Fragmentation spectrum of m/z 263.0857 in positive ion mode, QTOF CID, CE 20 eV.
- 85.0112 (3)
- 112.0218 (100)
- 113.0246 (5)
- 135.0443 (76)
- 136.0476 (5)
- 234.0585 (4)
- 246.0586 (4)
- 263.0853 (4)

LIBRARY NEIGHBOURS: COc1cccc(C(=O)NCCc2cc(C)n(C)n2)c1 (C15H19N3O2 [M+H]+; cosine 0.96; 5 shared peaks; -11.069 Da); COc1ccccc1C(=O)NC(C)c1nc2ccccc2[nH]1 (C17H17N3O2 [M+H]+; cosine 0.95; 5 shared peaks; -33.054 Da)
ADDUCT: [M+H]+
FORMULA: C13H14N2O2S
FRAGMENTS: 246.0586 C13H12NO2S+, 234.0585 C12H12NO2S+, 135.0443 C8H7O2+, 112.0218 C5H6NS+
SMILES: Cc1ncsc1CNCc1cccc2c1OCO2
